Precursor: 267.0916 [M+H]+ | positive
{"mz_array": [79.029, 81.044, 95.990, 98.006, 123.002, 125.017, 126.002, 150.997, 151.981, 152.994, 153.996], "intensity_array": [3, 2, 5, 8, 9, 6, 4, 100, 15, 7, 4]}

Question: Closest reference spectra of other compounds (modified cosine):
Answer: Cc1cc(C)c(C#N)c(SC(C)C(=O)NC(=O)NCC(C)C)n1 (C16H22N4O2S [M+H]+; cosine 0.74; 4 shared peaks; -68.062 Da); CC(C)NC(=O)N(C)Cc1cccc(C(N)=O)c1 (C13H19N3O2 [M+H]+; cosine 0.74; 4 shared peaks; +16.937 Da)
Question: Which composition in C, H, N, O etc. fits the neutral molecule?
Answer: C11H14N4O2S
Question: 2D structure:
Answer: CC(C)(C)COC(=O)c1sccc1-n1cnnn1
Question: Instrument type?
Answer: Bruker timsTOF Pro 2
Question: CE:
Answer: 40 eV
Question: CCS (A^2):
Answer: 162.7
